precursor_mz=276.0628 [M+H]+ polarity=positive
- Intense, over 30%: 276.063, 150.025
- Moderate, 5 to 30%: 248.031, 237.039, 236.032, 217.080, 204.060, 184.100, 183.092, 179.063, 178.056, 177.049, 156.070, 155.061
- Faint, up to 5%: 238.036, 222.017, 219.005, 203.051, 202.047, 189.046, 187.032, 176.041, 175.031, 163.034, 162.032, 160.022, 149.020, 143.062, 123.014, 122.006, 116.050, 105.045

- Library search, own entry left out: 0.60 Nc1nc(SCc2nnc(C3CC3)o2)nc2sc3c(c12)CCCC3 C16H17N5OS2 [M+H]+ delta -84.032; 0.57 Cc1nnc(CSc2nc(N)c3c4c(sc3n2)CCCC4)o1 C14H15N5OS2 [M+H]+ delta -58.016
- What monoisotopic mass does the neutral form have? 275.0551
- Identify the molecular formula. C13H13N3S2
- PRECURSOR_FORMULA: C13H14N3S2+
- Which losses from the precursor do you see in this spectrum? C2H4 (ethylene) to 248.031
- Candidate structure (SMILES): C#CCSc1nc(N)c2c3c(sc2n1)CCCC3
- Instrument: Bruker timsTOF Pro 2
- CE: stepped 20/40/60 eV
- CCS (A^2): 159.9
